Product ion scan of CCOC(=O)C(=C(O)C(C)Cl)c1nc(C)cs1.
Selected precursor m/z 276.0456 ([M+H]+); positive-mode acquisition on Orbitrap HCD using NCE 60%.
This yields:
mz	rel. int.	label
138.037	100	C7H8NS+
166.032	26	C8H8NOS+
124.021	15	C6H6NS+
140.016	13	C6H6NOS+
62.999	10	C2H4Cl+
123.013	8	C6H5NS+
112.021	3	C5H6NS+
55.018	3	C3H3O+
105.057	3
184.043	2	C8H10NO2S+
94.065	2
